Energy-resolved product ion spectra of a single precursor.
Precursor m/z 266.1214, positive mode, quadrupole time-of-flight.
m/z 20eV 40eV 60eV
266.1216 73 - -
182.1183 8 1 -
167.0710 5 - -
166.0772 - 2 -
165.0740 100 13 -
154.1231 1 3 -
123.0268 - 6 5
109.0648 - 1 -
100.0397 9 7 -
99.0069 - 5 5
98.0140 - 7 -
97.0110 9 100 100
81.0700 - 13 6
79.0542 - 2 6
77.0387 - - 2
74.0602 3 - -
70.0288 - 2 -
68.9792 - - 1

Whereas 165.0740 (C10H13S+) is the most intense fragment under gentle conditions, 97.0110 (C5H5S+) prevails under harsh ones.
Adduct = [M+H]+
Fragments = 165.0740 C10H13S+; 97.0110 C5H5S+; 81.0700 C6H9+
Formula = C14H19NO2S
Smiles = O=C(N1CC(O)C1)C1(c2cccs2)CCCCC1
